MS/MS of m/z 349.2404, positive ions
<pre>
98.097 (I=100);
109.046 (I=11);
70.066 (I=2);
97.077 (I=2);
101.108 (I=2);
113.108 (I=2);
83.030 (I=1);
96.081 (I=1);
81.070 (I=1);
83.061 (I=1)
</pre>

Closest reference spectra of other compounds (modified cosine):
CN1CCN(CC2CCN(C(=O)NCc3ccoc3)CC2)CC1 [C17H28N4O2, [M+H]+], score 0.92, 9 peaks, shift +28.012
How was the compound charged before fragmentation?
[M+H]+
Possible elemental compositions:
C19H29FN4O (+1.7 ppm), C19H32N4S (-4.7 ppm), C21H32O4 (+8.8 ppm); 20 CHNOPSFCl formulas within 10 ppm
MolecularFormula:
C19H29FN4O
What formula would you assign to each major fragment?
109.046 C7H6F+; 98.097 C6H12N+
Which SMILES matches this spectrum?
CN1CCN(CC2CCN(C(=O)NCc3cccc(F)c3)CC2)CC1
Which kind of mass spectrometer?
Bruker timsTOF Pro 2
Energy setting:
60 eV
CCS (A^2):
175.1
